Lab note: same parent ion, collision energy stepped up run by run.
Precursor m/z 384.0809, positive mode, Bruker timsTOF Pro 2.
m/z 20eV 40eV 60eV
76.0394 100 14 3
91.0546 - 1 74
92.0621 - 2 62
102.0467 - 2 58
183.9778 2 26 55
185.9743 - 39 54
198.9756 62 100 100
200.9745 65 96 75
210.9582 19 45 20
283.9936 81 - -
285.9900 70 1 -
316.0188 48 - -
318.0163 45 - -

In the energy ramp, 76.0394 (C2H6NO2+) starts as the base peak and 198.9756 (C8H8BrO+) ends as it.
ADDUCT: [M+H]+
FORMULA: C17H22BrNO4
SMILES: COC(=O)CC(NC(=O)COC1CCCC1)c1cccc(Br)c1
